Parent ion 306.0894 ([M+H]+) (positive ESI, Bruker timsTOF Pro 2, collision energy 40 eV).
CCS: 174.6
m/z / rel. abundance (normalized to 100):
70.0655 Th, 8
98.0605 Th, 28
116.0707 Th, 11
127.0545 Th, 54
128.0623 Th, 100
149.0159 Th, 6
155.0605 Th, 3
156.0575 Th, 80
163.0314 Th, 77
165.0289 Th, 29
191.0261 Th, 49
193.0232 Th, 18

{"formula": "C16H16ClNO3", "groups": "carboxylic acid, amide, benzene ring, pyrrolidine, aryl chloride", "smiles": "O=C(O)C1CCN(C(=O)C2C3Cc4cc(Cl)ccc4C32)C1"}
